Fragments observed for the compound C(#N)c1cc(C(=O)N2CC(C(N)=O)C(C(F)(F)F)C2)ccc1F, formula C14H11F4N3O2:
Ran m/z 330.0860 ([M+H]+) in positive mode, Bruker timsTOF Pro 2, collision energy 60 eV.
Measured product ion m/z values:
93.014	3	C6H2F+
99.011	4	C7HN+
100.019	40	C7H2N+
120.025	100	C4H4F2NO+
138.036	6
148.020	46
148.031	58
